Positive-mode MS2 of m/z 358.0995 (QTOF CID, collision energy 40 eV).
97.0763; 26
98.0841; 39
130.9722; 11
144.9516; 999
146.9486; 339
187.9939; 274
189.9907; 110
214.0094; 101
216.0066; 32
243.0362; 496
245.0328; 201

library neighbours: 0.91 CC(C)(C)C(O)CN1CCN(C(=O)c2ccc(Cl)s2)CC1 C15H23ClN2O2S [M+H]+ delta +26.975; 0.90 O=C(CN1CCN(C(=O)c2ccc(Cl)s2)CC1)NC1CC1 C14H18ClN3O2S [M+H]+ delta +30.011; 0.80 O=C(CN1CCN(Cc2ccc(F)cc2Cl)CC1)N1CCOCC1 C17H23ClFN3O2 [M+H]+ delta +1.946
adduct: [M+H]+
neutral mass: 357.0914
candidate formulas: C15H20ClN3O3S (+2.3 ppm), C14H25Cl2NO3S (-2.8 ppm), C13H16F5N3OS (-3.4 ppm), C17H18ClF2NO3 (-5.9 ppm); 105 CHNOPSFCl formulas within 10 ppm
formula: C15H20ClN3O3S
fragments: 243.0362 C10H12ClN2OS+, 187.9939 C7H7ClNOS+, 144.9516 C5H2ClOS+
smiles: O=C(CN1CCN(C(=O)c2ccc(Cl)s2)CC1)N1CCOCC1
